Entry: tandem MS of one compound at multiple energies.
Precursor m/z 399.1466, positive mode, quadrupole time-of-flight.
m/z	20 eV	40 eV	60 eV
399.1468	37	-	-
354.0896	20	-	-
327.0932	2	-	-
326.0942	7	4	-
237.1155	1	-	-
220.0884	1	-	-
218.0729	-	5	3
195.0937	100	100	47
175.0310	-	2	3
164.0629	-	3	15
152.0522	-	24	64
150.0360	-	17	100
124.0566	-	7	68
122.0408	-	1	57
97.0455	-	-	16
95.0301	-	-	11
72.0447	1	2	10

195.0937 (C10H12FN2O+) rules the low-energy spectrum, and 150.0360 (C8H5FNO+) rules the high-energy one.
{"adduct": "[M+H]+", "formula": "C20H19FN4O4", "name": "5-({[5-(2,3-dihydro-1,4-benzodioxin-2-yl)-1,2,4-oxadiazol-3-yl]methyl}amino)-2-fluoro-N,N-dimethylbenzamide", "smiles": "CN(C)C(=O)c1cc(NCc2noc(C3COc4ccccc4O3)n2)ccc1F"}
